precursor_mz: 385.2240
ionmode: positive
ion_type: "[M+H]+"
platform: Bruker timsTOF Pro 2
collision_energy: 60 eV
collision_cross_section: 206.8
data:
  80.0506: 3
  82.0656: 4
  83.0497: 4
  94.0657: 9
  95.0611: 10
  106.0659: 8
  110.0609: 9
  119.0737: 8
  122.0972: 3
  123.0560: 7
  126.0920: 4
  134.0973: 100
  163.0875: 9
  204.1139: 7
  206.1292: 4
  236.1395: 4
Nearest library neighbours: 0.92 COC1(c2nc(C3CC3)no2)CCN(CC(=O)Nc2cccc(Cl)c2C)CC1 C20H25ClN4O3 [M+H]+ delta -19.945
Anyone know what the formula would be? C21H28N4O3
Determine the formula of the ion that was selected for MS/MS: C21H29N4O3+
What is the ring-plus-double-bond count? 10
Top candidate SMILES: CCc1cccc(NC(=O)CN2CCC(OC)(c3nc(C4CC4)no3)CC2)c1
Which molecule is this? 2-[4-(3-cyclopropyl-1,2,4-oxadiazol-5-yl)-4-methoxypiperidin-1-yl]-N-(3-ethylphenyl)acetamide
